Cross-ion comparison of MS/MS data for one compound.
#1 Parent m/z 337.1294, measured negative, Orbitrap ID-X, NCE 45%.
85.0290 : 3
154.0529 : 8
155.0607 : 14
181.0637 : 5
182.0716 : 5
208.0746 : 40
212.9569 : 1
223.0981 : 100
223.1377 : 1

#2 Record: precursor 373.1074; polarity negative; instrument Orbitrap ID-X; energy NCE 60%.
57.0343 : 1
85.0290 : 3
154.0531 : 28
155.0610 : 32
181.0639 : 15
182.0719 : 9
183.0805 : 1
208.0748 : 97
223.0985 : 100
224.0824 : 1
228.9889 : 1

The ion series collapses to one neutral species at 338.1367 from 337.1294 as [M-H]-; 338.1380 from 373.1074 as [M+Cl]-.
Assigned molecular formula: C18H18N4O3
Annotate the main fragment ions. from the [M+Cl]- precursor, 223.0985 C13H11N4-, 85.0290 C4H5O2-
Translate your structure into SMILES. Cc1nn(-c2ccccc2)c2ncc(NC(=O)C3(O)CCOC3)cc12
